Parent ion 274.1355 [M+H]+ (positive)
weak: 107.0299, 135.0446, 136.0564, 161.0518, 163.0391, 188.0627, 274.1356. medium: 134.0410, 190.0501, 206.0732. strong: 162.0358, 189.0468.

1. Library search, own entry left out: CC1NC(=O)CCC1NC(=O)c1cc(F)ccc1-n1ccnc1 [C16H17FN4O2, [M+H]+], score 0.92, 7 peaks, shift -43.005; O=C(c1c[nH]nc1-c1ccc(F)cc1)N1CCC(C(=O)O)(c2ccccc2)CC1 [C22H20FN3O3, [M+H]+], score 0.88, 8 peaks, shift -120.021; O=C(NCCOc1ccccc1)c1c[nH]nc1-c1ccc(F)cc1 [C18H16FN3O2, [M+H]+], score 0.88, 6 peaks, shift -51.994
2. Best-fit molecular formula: C15H16FN3O
3. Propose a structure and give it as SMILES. O=C(NC1CCCC1)c1cc(F)ccc1-n1ccnc1
4. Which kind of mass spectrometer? Bruker timsTOF Pro 2
5. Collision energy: 40 eV
6. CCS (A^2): 165.7
